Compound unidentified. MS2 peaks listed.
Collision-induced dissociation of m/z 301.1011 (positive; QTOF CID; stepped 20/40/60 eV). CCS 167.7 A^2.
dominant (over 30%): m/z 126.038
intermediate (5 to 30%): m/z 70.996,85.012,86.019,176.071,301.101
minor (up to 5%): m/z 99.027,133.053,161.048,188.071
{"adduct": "[M+H]+", "precursor_ion": "C16H17N2O2S+", "formula": "C16H16N2O2S", "smiles": "COc1ccc2c(OCc3nc(C)c(C)s3)ccnc2c1"}
